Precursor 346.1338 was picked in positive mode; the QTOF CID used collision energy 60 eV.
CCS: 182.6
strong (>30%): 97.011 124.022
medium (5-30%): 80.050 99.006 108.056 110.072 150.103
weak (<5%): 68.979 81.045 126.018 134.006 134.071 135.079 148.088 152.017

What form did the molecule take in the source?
[M+H]+
Assigned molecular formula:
C16H19N5O2S
Top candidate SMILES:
C1CC(NC(=O)c2scnc2C2CC2)C(=O)N(c2ccn(C)n2)C1
